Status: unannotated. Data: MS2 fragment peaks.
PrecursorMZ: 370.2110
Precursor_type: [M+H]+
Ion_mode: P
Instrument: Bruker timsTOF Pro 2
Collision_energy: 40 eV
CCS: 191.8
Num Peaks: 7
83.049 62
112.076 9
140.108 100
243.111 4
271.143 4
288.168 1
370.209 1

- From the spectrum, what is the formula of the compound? C19H26F3N3O
- Compound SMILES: CC1CC1C(=O)NCCCN1CCN(c2cccc(C(F)(F)F)c2)CC1
- Proposed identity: 2-methyl-N-(3-{4-[3-(trifluoromethyl)phenyl]piperazin-1-yl}propyl)cyclopropane-1-carboxamide
